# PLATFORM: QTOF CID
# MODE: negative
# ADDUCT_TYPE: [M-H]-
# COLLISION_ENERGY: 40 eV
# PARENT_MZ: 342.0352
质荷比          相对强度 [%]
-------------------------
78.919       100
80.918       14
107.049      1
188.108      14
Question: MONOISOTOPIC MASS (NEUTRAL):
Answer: 343.0419
Question: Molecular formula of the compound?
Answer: C14H18BrNO4
Question: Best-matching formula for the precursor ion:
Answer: C14H17BrNO4-
Question: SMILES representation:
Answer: c1(OC)ccc(C(=O)NC(CC(C)C)C(=O)O)cc1Br
